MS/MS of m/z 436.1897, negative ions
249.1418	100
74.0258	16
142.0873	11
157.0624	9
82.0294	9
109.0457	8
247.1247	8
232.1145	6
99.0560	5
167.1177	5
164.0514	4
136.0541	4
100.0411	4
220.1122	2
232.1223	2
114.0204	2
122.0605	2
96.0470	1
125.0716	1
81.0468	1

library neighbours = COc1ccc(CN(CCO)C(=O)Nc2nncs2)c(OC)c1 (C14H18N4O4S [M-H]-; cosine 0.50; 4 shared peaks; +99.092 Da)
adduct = [M+HCOO]-
candidate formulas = C20H26FN3O4 (+1.9 ppm), C12H25N9O6 (-3.3 ppm), C14H28F3N3O6 (-3.9 ppm), C20H27ClFN5 (-6.1 ppm), C14H31ClFN3O6 (+7.6 ppm); 76 CHNOPSFCl formulas within 10 ppm
formula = C20H26FN3O4
smiles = Cc1ccc(CNC(=O)C2CCN(C(=O)CN3CCOCC3=O)CC2)cc1F
instrument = Bruker timsTOF Pro 2
collision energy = 60 eV
ccs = 205.6
